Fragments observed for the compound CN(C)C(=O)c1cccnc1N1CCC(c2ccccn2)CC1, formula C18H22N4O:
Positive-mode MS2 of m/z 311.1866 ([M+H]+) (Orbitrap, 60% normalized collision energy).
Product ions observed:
large [>30%]: [187.0867 [C11H11N2O+] 169.0762 [C11H9N2+] 161.0710 [C9H9N2O+] 144.0808 [C10H10N+] 135.0553 [C7H7N2O+] 132.0808 [C9H10N+] 118.0651 [C8H8N+] 117.0573 [C8H7N+] 108.0444 [C6H6NO+] 80.0494 [C5H6N+]]
medium [5-30%]: [248.1186 [C16H14N3+] 238.0978 [C14H12N3O+] 233.0951 220.0875 [C14H10N3+] 155.0605 [C10H7N2+] 133.0762 [C8H9N2+] 131.0604 [C8H7N2+] 130.0652 [C9H8N+] 121.0397 [C6H5N2O+] 110.0601]
